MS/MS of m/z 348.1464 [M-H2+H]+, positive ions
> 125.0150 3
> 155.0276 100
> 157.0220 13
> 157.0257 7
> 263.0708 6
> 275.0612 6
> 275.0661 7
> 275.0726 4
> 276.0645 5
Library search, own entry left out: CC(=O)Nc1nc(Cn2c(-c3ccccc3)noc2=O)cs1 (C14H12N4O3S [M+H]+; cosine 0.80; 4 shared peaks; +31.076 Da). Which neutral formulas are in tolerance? C16H28FNO2S2 (+0.6 ppm), C18H24ClN3O2 (-2.7 ppm), C11H20F5N5O2 (+3.0 ppm), C10H26Cl2FN7O (-3.5 ppm); 54 CHNOPSFCl formulas within 10 ppm. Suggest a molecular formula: C18H24ClN3O2. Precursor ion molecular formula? C18H23ClN3O2+. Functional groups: methoxy; tertiary amine; benzene ring; piperidine; aryl chloride. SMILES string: c1(CC)nnc(C2CCCN(Cc3ccc(Cl)c(OC)c3)C2C)o1. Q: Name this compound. (2S,3S)-1-[(4-chloro-3-methoxyphenyl)methyl]-3-(5-ethyl-1,3,4-oxadiazol-2-yl)-2-methylpiperidine. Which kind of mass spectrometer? Bruker timsTOF Pro 2. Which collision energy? 40 eV. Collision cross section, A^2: 179.9.
